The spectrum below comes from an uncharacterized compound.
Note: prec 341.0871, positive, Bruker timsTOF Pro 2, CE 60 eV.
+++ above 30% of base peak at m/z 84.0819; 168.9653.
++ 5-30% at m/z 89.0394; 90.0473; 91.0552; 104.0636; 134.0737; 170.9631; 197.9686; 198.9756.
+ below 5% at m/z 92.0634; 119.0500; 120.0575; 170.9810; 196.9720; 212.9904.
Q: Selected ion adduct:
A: [M+H]+
Q: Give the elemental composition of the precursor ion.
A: C15H22BrN2O2+
Q: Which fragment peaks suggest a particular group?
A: 91.0552 = benzyl/tropylium
Q: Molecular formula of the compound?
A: C15H21BrN2O2
Q: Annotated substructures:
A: amide; methoxy; primary amine; benzene ring; pyrrolidine; aryl bromide
Q: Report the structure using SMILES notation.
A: COc1ccc(Br)cc1CCC(=O)N1CCCC1CN
